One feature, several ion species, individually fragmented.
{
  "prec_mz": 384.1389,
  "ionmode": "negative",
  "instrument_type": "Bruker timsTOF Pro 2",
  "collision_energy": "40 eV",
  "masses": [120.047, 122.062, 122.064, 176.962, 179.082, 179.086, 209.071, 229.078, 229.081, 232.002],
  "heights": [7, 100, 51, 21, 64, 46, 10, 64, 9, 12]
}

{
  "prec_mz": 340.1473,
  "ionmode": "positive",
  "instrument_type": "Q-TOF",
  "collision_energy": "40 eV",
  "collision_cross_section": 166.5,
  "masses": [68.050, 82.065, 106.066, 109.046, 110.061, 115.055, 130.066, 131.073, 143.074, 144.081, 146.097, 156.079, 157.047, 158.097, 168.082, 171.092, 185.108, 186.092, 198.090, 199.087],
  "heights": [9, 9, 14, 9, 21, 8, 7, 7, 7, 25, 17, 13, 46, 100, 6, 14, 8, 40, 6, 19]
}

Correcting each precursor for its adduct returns 339.1407 from 384.1389 as [M+HCOO]-; 339.1400 from 340.1473 as [M+H]+.
Which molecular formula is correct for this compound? C16H19F2N3O3
Write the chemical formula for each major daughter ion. from the [M+H]+ precursor, 157.047 C8H7F2O+, 106.066 C7H8N+, 82.065 C5H8N+, 68.050 C4H6N+
Write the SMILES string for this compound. Cc1noc(C)c1CN(C)C(=O)NCc1cccc(OC(F)F)c1
